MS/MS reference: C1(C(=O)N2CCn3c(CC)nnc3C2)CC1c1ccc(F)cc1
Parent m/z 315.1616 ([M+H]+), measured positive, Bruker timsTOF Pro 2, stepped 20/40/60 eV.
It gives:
109.045(12) [C7H6F+],
110.071(10) [C5H8N3+],
115.055(21) [C9H7+],
125.039(6) [C10H5+],
133.045(11) [C9H6F+],
135.061(27) [C9H8F+],
145.045(44) [C10H6F+],
153.114(26),
163.056(17) [C10H8FO+],
173.051(3),
315.162(100) [C17H20FN4O+]
CCS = 180.0
